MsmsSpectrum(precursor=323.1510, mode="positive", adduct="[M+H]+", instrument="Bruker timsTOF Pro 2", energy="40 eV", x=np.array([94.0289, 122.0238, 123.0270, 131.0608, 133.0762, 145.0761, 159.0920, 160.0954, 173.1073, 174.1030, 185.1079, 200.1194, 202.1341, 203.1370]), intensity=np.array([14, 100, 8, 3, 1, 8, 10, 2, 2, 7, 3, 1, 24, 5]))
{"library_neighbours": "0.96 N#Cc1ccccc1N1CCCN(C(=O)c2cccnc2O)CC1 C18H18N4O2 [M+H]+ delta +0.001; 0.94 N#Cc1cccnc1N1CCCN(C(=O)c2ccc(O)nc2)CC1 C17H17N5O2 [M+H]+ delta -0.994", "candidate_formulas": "C12H23ClF4N2O (+0.7 ppm), C10H20ClFN8O (+1.4 ppm), C18H18N4O2 (+2.3 ppm), C18H26OS2 (+3.8 ppm); 39 CHNOPSFCl formulas within 10 ppm", "formula": "C18H18N4O2", "fragments": "202.1341 C12H16N3+, 159.0920 C10H11N2+, 145.0761 C9H9N2+, 122.0238 C6H4NO2+, 94.0289 C5H4NO+", "groups": "amide; aniline nitrogen; nitrile; benzene ring; pyridine", "smiles": "C(=O)(c1ccc(O)nc1)N1CCCN(c2ccccc2C#N)CC1"}
